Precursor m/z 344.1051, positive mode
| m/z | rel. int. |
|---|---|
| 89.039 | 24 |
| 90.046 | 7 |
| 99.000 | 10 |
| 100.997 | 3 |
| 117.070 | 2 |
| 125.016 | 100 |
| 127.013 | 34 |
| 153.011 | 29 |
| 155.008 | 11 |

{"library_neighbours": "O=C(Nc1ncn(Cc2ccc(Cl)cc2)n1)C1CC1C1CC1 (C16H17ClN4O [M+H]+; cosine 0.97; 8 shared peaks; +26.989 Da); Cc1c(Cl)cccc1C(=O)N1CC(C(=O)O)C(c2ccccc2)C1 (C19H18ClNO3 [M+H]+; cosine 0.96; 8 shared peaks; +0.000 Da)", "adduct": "[M+H]+", "formula": "C19H18ClNO3", "fragments": "153.011 C8H6ClO+, 125.016 C7H6Cl+, 90.046 C7H6+, 89.039 C7H5+", "diagnostic_ions": "125.016 = chlorobenzyl", "smiles": "c1(Cl)cc(C(=O)N2CCC(C(=O)O)(c3ccccc3)C2)ccc1C", "instrument": "Bruker timsTOF Pro 2", "collision_energy": "60 eV", "ccs": "181.8"}
